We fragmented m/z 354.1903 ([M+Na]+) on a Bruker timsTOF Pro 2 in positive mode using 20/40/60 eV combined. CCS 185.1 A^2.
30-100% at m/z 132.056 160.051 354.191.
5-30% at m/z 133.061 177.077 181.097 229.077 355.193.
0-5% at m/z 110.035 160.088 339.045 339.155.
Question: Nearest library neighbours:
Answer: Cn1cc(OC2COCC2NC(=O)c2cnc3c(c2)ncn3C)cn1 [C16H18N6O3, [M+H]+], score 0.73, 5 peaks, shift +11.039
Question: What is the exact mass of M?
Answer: 331.2008
Question: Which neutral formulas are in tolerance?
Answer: C17H25N5O2 (+0.8 ppm), C14H29ClF3N3 (+2.6 ppm), C11H27F2N5O4 (-6.1 ppm), C17H30FNO2S (+8.9 ppm), C9H26FN7O5 (+9.5 ppm); 16 CHNOPSFCl formulas within 10 ppm
Question: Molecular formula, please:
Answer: C17H25N5O2
Question: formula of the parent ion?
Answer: C17H25N5NaO2+
Question: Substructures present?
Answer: amide; pyrrolidine
Question: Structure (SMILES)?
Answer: CC(=O)N(CC1CCCN1C(=O)c1cnc(N(C)C)cn1)C1CC1
